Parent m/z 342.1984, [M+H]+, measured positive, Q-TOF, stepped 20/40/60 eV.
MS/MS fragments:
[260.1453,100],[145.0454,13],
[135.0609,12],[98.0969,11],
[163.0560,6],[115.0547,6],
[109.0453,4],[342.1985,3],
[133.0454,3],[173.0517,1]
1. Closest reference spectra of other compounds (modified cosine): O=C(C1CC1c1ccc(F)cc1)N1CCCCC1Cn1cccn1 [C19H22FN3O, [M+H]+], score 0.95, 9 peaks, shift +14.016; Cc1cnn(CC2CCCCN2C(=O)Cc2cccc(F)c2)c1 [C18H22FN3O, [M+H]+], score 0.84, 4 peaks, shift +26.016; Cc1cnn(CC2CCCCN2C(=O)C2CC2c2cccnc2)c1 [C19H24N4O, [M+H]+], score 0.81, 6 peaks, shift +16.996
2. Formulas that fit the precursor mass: C20H24FN3O (+2.3 ppm), C12H23N9O3 (-3.7 ppm), C13H21F2N9 (+6.8 ppm); 30 CHNOPSFCl formulas within 10 ppm
3. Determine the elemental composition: C20H24FN3O
4. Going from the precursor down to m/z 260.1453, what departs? C4H6N2
5. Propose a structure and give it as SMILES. Cc1cnn(CC2CCCCN2C(=O)C2CC2c2ccccc2F)c1
